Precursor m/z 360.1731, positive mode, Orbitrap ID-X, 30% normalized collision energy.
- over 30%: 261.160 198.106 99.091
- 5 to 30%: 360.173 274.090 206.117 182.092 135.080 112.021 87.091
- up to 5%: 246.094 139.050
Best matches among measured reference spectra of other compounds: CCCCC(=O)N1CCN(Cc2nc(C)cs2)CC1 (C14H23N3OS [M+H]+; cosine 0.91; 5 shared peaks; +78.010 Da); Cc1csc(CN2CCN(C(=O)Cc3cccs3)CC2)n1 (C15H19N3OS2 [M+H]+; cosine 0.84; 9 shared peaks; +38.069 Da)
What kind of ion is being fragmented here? [M+H]+
Enter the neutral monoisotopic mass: 359.1667
Formula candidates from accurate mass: C11H21N9O5 (-2.1 ppm), C19H25N3O2S (-2.6 ppm), C19H22FN3O3 (+3.6 ppm), C16H27Cl2N5 (+4.1 ppm); 34 CHNOPSFCl formulas within 5 ppm
What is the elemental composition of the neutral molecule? C19H25N3O2S
Can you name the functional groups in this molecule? amide; tertiary amine; benzene ring; piperazine; thiazole
Identify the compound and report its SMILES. CCOc1ccc(CC(=O)N2CCN(Cc3nc(C)cs3)CC2)cc1
